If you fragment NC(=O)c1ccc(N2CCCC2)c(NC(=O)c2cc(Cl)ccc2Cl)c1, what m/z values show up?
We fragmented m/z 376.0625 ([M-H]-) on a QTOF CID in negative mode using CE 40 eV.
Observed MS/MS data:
[144.962, 53] [187.098, 8] [230.092, 100] [230.099, 37] [231.014, 5]
Collision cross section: 189.3
